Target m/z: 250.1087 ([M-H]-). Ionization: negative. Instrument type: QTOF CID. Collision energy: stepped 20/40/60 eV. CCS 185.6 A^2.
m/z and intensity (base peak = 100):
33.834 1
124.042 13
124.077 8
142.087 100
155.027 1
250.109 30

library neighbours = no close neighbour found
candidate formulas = C13H17NO4 (+0.9 ppm), C8H18ClN5O2 (+4.3 ppm), C14H13N5 (-4.5 ppm), C11H14FN5O (-9.0 ppm); 9 CHNOPSFCl formulas within 10 ppm
formula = C13H17NO4
precursor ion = C13H16NO4-
fragments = 142.087 C7H12NO2-; 124.077 C7H10NO-; 124.042 C6H6NO2-
smiles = C(C(=O)N1CCC(CC(=O)O)CC1)c1ccoc1
name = 2-{1-[2-(furan-3-yl)acetyl]piperidin-4-yl}acetic acid
